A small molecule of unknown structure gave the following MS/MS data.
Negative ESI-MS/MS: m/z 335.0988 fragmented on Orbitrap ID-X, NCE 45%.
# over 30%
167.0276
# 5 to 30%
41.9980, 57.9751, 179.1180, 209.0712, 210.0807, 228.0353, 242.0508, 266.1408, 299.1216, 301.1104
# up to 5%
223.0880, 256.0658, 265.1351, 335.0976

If [M-H]- is correct, the neutral compound is 335.0988 + 1.0073 = 336.1061 Da.
At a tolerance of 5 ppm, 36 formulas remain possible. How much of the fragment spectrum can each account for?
C16H21N2O2PS -0.2 ppm, 90%
C17H21ClN2OS -0.7 ppm, 98%
C15H17FN4O2S +1.3 ppm, 90%
m/z 299.1216 unexplained by C16H21N2O2PS; explained by C17H21ClN2OS as C17H19N2OS-.
Fragment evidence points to C17H21ClN2OS; deviation -0.7 ppm, 8 rings plus double bonds.
How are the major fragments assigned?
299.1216 C17H19N2OS-, loss of hydrogen chloride (ClH)
179.1180 C10H15N2O-, loss of C7H5ClS
41.9980 CNO-, loss of C16H20ClNS; cyanate
Output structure c1(=O)nc(SCc2ccccc2Cl)[nH]c(C)c1CCCCC, formula C17H21ClN2OS.
